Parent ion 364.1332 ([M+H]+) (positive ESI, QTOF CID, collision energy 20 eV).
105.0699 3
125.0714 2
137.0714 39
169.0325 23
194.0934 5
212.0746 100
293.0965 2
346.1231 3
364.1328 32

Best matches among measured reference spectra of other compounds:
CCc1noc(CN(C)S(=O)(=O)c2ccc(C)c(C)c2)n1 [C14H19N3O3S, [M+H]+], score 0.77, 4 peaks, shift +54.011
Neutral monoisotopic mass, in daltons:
363.1253
Assigned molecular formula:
C17H21N3O4S
Which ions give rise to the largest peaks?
212.0746 C10H14NO2S+; 194.0934 C9H12N3O2+; 169.0325 C8H9O2S+; 137.0714 C7H9N2O+
Predicted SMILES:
Cc1ccc(NC(=O)CN(C)S(=O)(=O)c2ccc(C)c(C)c2)c(O)n1
